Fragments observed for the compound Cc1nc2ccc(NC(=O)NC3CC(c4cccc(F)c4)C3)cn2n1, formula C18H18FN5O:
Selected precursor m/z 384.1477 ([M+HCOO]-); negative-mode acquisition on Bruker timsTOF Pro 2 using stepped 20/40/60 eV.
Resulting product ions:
peak 78.0250 / 0.10
peak 79.0285 / 0.08
peak 132.0425 / 0.09
peak 147.0631 / 0.14
peak 147.0673 / 1.00
peak 338.1408 / 0.48
